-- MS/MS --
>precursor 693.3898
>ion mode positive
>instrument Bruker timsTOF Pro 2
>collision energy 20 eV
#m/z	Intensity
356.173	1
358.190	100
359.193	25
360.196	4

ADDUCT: [2M+Na]+
NEUTRAL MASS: 335.1998
FORMULA: C21H25N3O
FRAGMENTS: 358.190 C21H25N3NaO+
